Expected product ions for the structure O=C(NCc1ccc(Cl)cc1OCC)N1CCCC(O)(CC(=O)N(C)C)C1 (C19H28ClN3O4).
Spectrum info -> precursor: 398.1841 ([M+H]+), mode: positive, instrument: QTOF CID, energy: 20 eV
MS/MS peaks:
strong (>30%): 187.145 [C9H19N2O2+]
medium (5-30%): 169.134 [C9H17N2O+] 169.042 [C9H10ClO+]
weak (<5%): 398.185 [C19H29ClN3O4+] 96.081 [C6H10N+]
